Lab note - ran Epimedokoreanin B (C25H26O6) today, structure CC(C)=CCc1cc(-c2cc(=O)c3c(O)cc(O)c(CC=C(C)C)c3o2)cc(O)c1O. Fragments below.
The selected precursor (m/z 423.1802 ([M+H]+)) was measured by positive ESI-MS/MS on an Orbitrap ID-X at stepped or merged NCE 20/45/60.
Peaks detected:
[79.018,7] C5H3O+
[241.049,2] C14H9O4+
[283.060,10] C16H11O5+
[287.055,3] C15H11O6+
[311.055,100] C17H11O6+
[312.062,3] C17H12O6+
[367.117,48] C21H19O6+
[423.180,92] C25H27O6+
